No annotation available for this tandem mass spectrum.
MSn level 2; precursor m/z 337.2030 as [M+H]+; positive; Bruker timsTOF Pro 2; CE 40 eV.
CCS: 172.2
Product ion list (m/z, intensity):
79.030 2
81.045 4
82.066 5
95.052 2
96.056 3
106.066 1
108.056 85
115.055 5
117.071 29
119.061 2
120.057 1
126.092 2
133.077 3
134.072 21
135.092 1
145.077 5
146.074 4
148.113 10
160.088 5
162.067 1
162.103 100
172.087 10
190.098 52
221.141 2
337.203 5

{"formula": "C20H24N4O", "groups": "amide; aniline nitrogen; benzene ring; piperidine", "smiles": "CN(C(=O)C1CCN(c2cnccn2)CC1)C1Cc2ccccc2C1"}
